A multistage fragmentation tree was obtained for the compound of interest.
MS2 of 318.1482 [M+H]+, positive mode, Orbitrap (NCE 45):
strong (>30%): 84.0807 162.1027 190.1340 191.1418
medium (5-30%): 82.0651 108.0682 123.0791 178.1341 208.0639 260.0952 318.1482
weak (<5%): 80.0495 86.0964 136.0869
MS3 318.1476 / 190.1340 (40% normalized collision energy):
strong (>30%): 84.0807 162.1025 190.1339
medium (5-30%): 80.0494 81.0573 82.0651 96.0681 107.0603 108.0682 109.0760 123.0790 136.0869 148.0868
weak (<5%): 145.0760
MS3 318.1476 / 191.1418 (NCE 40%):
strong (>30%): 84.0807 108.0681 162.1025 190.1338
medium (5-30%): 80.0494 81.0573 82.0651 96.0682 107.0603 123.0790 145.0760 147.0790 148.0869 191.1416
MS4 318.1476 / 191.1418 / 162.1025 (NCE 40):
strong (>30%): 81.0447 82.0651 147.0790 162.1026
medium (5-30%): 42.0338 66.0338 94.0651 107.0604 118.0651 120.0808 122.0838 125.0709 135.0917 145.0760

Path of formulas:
C16H21ClN5+, minus C5H5ClN2 gives C11H16N3+
C16H21ClN5+, minus C5H4ClN2 gives C11H17N3+, minus C2H5 gives C9H12N3+
Formula: C16H20ClN5
Smiles: Cc1cc(CNc2ccc(Cl)cn2)nc(N2CCCCC2)n1
